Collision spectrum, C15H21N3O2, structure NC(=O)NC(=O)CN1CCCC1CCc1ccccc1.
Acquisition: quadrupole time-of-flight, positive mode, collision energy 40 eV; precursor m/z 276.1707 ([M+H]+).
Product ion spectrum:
(82.0653,3) [C5H8N+] (84.0808,100) [C5H10N+] (85.0398,9) [C3H5N2O+] (91.0544,49) [C7H7+] (96.0813,2) [C6H10N+] (105.0701,4) [C8H9+] (115.0544,7) [C9H7+] (117.0703,24) [C9H9+] (129.0703,10) [C10H9+] (131.0860,3) [C10H11+] (157.1016,2) [C12H13+] (188.1439,14) [C13H18N+].
